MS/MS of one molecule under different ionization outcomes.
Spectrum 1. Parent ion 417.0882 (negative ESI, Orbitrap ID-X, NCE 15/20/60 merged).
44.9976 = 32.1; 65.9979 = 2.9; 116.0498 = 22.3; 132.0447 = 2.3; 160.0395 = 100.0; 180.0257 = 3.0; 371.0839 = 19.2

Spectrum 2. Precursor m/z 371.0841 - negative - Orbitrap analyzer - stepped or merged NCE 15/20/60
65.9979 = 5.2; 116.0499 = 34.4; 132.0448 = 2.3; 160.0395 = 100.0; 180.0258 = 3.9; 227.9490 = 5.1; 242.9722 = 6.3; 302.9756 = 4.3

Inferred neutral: 372.0900 from 417.0882 as [M+HCOO]-; 372.0914 from 371.0841 as [M-H]-
Formula: C19H14F2N2O4
Fragments: from the [M-H]- precursor, 160.0395 C9H6NO2-; 116.0499 C8H6N-; 65.9979 C3NO-
Smiles: O=C(CNC(=O)c1ccccc1)OCc1cc(-c2ccc(F)cc2F)on1
